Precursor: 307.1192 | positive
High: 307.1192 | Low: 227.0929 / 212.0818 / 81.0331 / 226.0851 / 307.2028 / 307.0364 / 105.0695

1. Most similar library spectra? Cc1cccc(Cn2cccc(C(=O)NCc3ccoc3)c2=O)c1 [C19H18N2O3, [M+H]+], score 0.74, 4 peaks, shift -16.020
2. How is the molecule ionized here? [M+H]+
3. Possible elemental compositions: C8H16FN8O2P (+0.4 ppm), C17H14N4O2 (+0.8 ppm), C12H17F3N4S (-2.2 ppm); 22 CHNOPSFCl formulas within 5 ppm
4. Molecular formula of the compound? C17H14N4O2
5. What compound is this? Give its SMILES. Oc1ccc(-c2cnc3ccc(NCc4ccco4)nn23)cc1
6. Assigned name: IRAK inhibitor 2
7. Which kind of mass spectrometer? Orbitrap ID-X
8. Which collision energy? NCE 20
